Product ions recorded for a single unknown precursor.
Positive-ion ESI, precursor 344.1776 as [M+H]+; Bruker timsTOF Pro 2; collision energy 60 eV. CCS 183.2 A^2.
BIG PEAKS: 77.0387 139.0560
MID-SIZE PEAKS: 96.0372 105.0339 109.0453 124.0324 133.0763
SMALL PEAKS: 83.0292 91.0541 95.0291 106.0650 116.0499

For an [M+H]+ ion, the uncharged species has mass 344.1776 - 1.0073 = 343.1703 Da.
Note: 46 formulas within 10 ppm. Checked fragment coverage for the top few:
C12H22FN9S +0.1 ppm, 100%
C16H23F2N3O3 -1.2 ppm, 100%
C19H22FN3O2 +2.1 ppm, 100%
C14H23ClFN7 +4.6 ppm, 100%
No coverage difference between C19H22FN3O2 and C12H22FN9S was observed; formula = C19H22FN3O2 (+2.1 ppm, RDBE 10).
Explaining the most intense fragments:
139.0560 C8H8FO+, loss of C11H15N3O
133.0763 C8H9N2+, loss of C11H14FNO2
109.0453 C7H6F+, loss of C12H17N3O2; fluorobenzyl
105.0339 C7H5O+, loss of C12H18FN3O
96.0372 C6H5F+, loss of C13H18N3O2
91.0541 C7H7+, loss of C12H16FN3O2; benzyl/tropylium
77.0387 C6H5+, loss of C13H18FN3O2; phenyl
Verdict: CCNC(=O)N1CCc2ccc(NCc3ccc(OC)c(F)c3)cc21 (formula C19H22FN3O2).
